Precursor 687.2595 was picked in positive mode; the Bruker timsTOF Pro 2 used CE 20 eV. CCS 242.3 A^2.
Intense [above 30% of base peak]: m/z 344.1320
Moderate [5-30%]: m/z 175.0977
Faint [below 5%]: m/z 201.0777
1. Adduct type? [2M+H]+
2. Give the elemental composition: C17H15F2N5O
3. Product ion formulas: 344.1320 C17H16F2N5O+, 175.0977 C9H11N4+
4. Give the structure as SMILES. O=C(NCc1nc(-c2ccccc2)n[nH]1)NCc1cc(F)ccc1F
